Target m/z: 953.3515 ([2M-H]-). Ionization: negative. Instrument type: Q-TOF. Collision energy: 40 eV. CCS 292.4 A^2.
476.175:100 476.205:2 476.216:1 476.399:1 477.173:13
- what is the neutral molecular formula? C28H23N5O3
- Calc. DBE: 20
